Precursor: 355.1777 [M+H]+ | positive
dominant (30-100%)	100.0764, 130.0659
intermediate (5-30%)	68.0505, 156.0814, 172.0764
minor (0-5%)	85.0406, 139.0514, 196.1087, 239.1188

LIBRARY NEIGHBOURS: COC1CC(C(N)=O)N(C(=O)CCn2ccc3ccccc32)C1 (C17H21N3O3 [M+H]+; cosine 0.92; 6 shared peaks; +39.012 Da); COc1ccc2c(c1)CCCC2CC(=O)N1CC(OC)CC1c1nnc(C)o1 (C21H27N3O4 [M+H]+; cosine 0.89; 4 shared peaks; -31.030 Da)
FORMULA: C19H22N4O3
PRECURSOR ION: C19H23N4O3+
FRAGMENTS: 172.0764 C11H10NO+; 156.0814 C11H10N+; 130.0659 C9H8N+; 100.0764 C5H10NO+; 68.0505 C4H6N+
SMILES: COC1CC(c2nnc(C)o2)N(C(=O)CCn2ccc3ccccc32)C1
NAME: 3-(1H-indol-1-yl)-1-[(2R,4R)-4-methoxy-2-(5-methyl-1,3,4-oxadiazol-2-yl)pyrrolidin-1-yl]propan-1-one
INSTRUMENT: Bruker timsTOF Pro 2
COLLISION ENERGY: 40 eV
